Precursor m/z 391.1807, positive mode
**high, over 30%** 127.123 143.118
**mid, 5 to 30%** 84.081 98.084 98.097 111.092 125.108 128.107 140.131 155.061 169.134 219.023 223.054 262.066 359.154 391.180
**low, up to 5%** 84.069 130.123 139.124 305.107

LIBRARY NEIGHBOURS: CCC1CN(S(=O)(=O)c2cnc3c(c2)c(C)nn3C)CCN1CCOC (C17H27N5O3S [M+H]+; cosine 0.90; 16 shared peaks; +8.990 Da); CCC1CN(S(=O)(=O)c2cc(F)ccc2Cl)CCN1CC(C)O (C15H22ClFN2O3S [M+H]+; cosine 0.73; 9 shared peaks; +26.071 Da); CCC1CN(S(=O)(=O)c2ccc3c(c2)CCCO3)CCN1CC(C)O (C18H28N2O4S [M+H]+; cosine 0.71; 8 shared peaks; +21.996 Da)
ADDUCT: [M+H]+
FORMULA: C19H26N4O3S
GROUPS: methoxy, tertiary amine, sulfonamide, benzene ring, piperazine, pyrimidine
SMILES: CCC1CN(S(=O)(=O)c2cnc(-c3ccccc3)nc2)CCN1CCOC
INSTRUMENT: Bruker timsTOF Pro 2
COLLISION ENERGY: 40 eV
CCS: 199.1
